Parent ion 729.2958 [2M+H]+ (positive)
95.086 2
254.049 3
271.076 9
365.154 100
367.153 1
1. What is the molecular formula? C18H24N2O4S
2. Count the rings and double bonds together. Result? 8
3. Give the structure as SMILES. N(C)(C)C(=O)CS(=O)(=O)c1ccc(C(=O)N2C3CCC2(C)CC3)cc1
4. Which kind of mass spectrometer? Bruker timsTOF Pro 2
5. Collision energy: 40 eV
6. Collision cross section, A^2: 262.0
